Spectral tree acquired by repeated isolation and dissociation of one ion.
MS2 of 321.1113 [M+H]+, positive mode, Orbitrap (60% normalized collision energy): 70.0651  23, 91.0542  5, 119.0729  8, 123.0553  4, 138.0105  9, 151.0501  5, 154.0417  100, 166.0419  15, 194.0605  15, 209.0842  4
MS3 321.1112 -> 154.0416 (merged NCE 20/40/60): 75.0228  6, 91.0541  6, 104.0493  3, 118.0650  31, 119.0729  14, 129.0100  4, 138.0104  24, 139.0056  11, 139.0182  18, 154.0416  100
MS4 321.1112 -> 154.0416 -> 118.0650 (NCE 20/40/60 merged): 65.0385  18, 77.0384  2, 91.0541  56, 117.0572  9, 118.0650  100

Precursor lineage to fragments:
C15H18ClN4O2+ -(C7H9N3O2)-> C8H9ClN+ -(ClH)-> C8H8N+
{"formula": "C15H17ClN4O2", "smiles": "O=c1cc(CN2CCN(c3ccc(Cl)cc3)CC2)[nH]c(=O)[nH]1", "name": "6-{[4-(4-chlorophenyl)-1-piperazinyl]methyl}-2,4(1H,3H)-pyrimidinedione"}
